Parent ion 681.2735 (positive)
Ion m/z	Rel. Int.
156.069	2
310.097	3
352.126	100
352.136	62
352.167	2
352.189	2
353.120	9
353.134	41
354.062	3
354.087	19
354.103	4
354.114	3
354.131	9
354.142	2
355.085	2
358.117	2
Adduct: [2M+Na]+
Formula: C14H23N3O4S
Rdbe: 5
Smiles: CC(C)c1nc(S(=O)(=O)NC2CCCCCC2C(=O)O)c[nH]1
Name: rac-(1R,2S)-2-[2-(propan-2-yl)-1H-imidazole-4-sulfonamido]cycloheptane-1-carboxylic acid
Instrument: Bruker timsTOF Pro 2
Collision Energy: 20/40/60 eV combined
Ccs: 249.9
